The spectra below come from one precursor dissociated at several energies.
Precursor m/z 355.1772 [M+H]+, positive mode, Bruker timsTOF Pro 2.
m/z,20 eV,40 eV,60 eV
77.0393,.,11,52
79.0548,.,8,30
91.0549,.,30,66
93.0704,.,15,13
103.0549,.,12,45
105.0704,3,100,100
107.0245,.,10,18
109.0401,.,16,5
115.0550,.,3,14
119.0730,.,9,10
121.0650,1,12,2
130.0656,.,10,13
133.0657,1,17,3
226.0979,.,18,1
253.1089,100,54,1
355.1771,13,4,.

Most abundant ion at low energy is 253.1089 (C14H13N4O+); at high energy it is 105.0704 (C8H9+).
Which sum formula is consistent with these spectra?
C19H22N4O3
Connectivity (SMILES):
Cc1noc2ncnc(NCc3ccc(COC4CCOCC4)cc3)c12
